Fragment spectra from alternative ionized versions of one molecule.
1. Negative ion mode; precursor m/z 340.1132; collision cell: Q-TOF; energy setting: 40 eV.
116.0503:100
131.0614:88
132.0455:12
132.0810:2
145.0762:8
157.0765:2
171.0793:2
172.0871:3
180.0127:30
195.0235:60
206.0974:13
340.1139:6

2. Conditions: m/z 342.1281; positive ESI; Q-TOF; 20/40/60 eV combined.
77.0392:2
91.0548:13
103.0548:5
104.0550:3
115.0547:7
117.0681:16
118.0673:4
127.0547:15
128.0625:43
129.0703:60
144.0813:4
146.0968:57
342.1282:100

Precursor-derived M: 341.1205 from 340.1132 as [M-H]-, 341.1208 from 342.1281 as [M+H]+.
Formula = C18H19N3O2S
Fragments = from the [M-H]- precursor, 195.0235 C8H7N2O2S-; 180.0127 C8H6NO2S-; 145.0762 C9H9N2-; 116.0503 C8H6N-
Smiles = Cc1cccc(S(=O)(=O)NC2CNCC2c2ccccc2)c1C#N
